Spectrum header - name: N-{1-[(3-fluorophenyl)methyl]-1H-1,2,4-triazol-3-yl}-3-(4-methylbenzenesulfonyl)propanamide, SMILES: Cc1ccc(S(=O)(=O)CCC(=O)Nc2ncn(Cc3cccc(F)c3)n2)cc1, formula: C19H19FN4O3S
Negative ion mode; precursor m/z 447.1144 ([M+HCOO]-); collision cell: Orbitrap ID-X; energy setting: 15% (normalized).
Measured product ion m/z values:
strong (>30%): 401.1086 [C19H18FN4O3S-]
medium (5-30%): 44.9977 155.0167 [C7H7O2S-]
